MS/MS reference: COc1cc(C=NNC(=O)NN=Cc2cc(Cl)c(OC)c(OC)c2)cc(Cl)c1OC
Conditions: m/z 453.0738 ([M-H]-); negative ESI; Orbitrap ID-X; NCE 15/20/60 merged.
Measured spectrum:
213.042	100	C10H5N4O2-
198.019	47
197.012	35	C8H6ClN2O2-
182.996	11
181.988	10
147.019	7
453.073	5	C19H19Cl2N4O5-
41.998	2	CNO-
